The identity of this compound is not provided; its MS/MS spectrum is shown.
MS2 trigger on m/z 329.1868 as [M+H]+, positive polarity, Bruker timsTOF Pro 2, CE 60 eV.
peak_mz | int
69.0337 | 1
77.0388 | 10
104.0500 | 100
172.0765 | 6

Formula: C19H24N2O3
Groups: carboxylic acid; tertiary amine; benzene ring; piperidine
Smiles: Cc1oc(-c2ccccc2)nc1CN1C(C)CC(C(=O)O)CC1C
